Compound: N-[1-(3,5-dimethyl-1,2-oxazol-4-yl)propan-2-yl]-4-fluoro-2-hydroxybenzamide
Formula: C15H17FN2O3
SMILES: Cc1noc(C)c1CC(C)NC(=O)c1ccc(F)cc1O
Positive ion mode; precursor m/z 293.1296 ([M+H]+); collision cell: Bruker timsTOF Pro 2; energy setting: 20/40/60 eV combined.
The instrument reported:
- +++ > 30 %: 155.118 [C8H15N2O+] / 139.019 [C7H4FO2+] / 138.092 [C8H12NO+]
- ++ 5–30 %: 293.130 [C15H18FN2O3+] / 111.025 [C6H4FO+] / 96.081 [C6H10N+] / 83.029 [C5H4F+] / 81.057 [C5H7N+]
CCS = 165.8
